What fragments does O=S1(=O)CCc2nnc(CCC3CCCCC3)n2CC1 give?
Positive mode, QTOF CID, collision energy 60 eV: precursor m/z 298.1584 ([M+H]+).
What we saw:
dominant, over 30%: m/z 109.064 122.072 136.088 150.103 206.166
intermediate, 5 to 30%: m/z 93.070 95.061 95.086 96.056 97.064 108.057 110.071 111.079 124.087 190.135 232.182
